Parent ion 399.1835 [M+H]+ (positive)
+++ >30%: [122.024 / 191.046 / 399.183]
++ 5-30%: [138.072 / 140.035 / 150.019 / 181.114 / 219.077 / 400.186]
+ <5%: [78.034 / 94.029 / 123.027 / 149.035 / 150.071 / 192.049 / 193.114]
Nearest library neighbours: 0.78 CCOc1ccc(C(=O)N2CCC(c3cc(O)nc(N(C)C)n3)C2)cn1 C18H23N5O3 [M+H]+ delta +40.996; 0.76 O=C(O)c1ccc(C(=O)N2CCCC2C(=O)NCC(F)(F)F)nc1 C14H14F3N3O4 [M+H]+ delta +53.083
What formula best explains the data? C21H23FN4O3
Product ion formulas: 191.046 C9H7N2O3+, 150.019 C7H4NO3+, 122.024 C6H4NO2+
SMILES: O=C(O)c1ccc(C(=O)NC2(CN3CCN(c4ccc(F)cc4)CC3)CC2)nc1
Instrument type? Bruker timsTOF Pro 2
Energy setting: stepped 20/40/60 eV
Collision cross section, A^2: 203.3
